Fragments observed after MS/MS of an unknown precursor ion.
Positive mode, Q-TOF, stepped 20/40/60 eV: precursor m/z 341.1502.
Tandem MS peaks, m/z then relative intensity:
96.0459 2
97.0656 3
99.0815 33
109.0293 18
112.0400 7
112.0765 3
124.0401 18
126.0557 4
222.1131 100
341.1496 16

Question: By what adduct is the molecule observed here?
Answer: [M+H]+
Question: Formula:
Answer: C19H20N2O4
Question: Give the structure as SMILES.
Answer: CC(NC(=O)c1occc1COc1cccc(C#N)c1)C1CCCO1
